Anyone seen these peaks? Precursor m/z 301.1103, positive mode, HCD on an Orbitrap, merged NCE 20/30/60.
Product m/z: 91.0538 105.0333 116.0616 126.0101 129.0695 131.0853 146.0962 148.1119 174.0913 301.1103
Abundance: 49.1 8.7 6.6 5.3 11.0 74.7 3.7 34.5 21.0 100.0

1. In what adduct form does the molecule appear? [M+H]+
2. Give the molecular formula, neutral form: C17H17ClN2O
3. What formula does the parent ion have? C17H18ClN2O+
4. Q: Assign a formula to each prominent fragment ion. 174.0913 C11H12NO+; 148.1119 C10H14N+; 131.0853 C10H11+; 129.0695 C10H9+; 126.0101 C6H5ClN+; 116.0616 C9H8+; 105.0333 C7H5O+; 91.0538 C7H7+
5. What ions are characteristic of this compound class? 91.0538 = benzyl/tropylium
6. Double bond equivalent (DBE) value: 10
7. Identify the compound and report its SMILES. O=C(Nc1ccc(Cl)cc1)N1CCC(c2ccccc2)C1
